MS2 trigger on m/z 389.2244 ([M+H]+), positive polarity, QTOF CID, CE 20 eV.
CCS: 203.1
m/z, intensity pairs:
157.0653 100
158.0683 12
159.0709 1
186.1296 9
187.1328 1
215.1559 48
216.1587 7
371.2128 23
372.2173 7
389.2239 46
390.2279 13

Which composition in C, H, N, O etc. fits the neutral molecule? C22H29FN2O3. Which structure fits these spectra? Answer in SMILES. CC(C)C(F)C(=O)NCC1(O)CCN(C(=O)c2ccc3c(c2)CCC=C3)CC1.
